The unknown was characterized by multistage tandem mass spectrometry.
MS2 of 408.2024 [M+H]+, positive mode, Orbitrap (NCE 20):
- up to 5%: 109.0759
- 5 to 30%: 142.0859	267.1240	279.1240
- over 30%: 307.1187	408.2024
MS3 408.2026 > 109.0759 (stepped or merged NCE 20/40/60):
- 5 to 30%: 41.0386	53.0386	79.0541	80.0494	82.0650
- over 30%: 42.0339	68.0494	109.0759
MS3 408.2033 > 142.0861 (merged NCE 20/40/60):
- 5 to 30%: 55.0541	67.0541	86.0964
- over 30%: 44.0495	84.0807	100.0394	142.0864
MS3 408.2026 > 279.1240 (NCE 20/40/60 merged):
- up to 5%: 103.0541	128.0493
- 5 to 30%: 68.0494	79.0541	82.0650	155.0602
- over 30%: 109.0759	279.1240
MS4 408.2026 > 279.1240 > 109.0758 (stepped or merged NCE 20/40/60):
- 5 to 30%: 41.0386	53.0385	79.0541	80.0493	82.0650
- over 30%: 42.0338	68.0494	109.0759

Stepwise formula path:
C22H26N5O3+ -(C15H14N4O)-> C7H12NO2+
C22H26N5O3+ -(C6H11NO2)-> C16H15N4O+
formula: C22H25N5O3
smiles: Cc1cc(C)n(-c2nc(-c3ccccc3)cc(=O)n2CC(=O)NCC2CCCO2)n1
